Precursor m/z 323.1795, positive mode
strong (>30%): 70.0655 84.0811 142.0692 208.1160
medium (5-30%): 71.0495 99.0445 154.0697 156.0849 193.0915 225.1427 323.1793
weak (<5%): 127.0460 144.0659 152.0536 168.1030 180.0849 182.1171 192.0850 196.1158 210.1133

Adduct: [M+H]+
Candidate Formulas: C15H20F2N6 (+1.5 ppm), C17H26N2O2S (+2.2 ppm), C13H26N2O7 (-5.5 ppm); 29 CHNOPSFCl formulas within 10 ppm
Formula: C17H26N2O2S
Smiles: CC(C)(C)c1csc(C2CCCCN2C(=O)C2CCOC2)n1
Name: 2-(4-tert-butyl-1,3-thiazol-2-yl)-1-(oxolane-3-carbonyl)piperidine
Instrument: Bruker timsTOF Pro 2
Collision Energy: 40 eV
Ccs: 173.5
